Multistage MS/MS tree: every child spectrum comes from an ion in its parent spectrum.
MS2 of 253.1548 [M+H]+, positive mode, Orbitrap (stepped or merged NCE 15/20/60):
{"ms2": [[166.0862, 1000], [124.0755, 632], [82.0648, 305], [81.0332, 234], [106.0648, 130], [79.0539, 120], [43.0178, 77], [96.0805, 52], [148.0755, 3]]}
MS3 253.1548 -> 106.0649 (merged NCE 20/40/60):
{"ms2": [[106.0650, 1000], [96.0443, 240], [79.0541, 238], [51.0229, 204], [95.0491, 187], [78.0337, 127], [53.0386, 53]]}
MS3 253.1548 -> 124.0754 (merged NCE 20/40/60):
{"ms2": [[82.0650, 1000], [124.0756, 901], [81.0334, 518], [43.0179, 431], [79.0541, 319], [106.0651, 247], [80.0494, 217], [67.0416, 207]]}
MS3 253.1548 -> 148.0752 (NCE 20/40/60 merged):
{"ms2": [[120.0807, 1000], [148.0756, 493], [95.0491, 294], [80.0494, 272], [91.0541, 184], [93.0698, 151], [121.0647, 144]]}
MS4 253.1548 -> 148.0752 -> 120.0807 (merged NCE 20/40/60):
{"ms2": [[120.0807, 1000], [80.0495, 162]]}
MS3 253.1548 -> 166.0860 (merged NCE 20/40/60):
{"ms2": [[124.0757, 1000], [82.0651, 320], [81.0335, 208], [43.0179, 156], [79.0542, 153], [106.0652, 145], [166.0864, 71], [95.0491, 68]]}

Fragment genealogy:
C13H21N2O3+ -(C6H13NO3)-> C7H8N+
C13H21N2O3+ -(C6H11NO2)-> C7H10NO+
C13H21N2O3+ -(C4H11NO2)-> C9H10NO+ -(CO)-> C8H10N+
C13H21N2O3+ -(C4H9NO)-> C9H12NO2+
Deduce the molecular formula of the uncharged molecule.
C13H20N2O3
Connectivity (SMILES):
CC(=O)NCC(c1ccc(C)o1)N1CCOCC1
